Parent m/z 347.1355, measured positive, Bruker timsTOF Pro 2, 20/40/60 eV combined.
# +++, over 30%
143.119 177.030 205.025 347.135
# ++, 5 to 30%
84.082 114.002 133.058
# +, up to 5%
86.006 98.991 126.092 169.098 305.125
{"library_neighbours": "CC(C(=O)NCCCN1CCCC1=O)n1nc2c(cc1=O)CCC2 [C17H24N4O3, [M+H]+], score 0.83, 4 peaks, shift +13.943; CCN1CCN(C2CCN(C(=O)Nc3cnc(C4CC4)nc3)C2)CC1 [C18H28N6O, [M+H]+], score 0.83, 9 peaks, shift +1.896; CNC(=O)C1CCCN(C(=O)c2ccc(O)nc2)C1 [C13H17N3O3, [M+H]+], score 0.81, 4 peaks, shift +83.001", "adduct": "[M+H]+", "neutral_mass": "346.1275", "formula": "C14H20F2N4O2S", "smiles": "CC(=O)NC1CCCN(C(=O)Cc2csc(NCC(F)F)n2)C1"}
